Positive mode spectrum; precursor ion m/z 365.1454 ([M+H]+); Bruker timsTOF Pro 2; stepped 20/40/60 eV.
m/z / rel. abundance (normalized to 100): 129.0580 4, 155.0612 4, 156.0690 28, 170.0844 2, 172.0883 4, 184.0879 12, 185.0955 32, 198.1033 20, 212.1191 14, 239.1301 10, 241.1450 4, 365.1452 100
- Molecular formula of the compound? C17H21FN4O2S
- Major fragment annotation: 241.1450 C14H17N4+
- Number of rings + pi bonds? 9
- Groups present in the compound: sulfonamide, benzene ring, piperazine, pyrimidine
- Elucidated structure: O=S(=O)(CCCF)N1CCN(c2ccnc(-c3ccccc3)n2)CC1
